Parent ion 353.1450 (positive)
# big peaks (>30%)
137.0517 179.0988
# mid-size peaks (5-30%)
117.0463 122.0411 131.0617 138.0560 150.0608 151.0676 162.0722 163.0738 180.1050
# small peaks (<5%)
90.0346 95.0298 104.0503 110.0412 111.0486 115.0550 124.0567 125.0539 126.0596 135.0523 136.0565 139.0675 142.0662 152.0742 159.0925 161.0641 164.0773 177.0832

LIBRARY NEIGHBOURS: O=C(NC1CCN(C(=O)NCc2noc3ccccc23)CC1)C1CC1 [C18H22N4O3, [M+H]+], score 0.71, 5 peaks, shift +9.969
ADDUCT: [M+H]+
FORMULA: C16H21FN4O2S
SMILES: CC(C)n1cnc(S(=O)(=O)Nc2c(F)cccc2N2CCCC2)c1
INSTRUMENT: Bruker timsTOF Pro 2
COLLISION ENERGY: 60 eV
CCS: 177.1
